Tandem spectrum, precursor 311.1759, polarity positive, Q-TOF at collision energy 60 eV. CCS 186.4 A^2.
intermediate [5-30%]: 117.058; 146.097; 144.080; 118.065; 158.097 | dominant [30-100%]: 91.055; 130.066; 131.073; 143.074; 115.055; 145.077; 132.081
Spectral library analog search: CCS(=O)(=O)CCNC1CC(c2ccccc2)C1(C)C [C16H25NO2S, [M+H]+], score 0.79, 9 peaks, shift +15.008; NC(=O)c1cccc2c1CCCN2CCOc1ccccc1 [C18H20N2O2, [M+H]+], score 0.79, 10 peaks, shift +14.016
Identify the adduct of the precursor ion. [M+H]+
What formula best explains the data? C19H22N2O2
Can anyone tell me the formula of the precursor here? C19H23N2O2+
Fragment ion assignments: 143.074 C10H9N+; 131.073 C9H9N+; 130.066 C9H8N+; 115.055 C9H7+; 91.055 C7H7+
How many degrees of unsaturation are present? 10
Substance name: 2-(3-methylphenoxy)-N-(1,2,3,4-tetrahydroisoquinolin-5-yl)propanamide
Structure, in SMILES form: C1Cc2c(cccc2NC(=O)C(C)Oc2cccc(C)c2)CN1
